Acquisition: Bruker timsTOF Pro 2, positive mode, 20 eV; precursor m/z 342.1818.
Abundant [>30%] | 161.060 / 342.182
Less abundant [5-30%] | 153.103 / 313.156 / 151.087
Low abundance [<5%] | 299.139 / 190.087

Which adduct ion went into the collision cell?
[M+H]+
Assigned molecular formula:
C19H23N3O3
What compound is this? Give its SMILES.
COc1ccc2oc(CNCC3CCOC3c3ccnn3C)cc2c1
